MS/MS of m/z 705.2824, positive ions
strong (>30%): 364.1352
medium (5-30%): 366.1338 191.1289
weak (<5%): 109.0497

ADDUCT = [2M+Na]+
NEUTRAL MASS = 341.1461
FORMULA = C17H24FNO3S
INSTRUMENT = Bruker timsTOF Pro 2
COLLISION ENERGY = stepped 20/40/60 eV
CCS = 268.0
